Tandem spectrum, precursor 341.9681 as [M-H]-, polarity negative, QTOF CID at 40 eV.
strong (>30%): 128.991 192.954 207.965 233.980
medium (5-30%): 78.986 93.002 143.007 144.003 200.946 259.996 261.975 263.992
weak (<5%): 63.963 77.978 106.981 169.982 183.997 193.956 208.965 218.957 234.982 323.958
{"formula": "C10H11ClFNO5S2", "smiles": "Fc1ccc(S(=O)(=O)NC2CS(=O)(=O)CC2O)cc1Cl"}
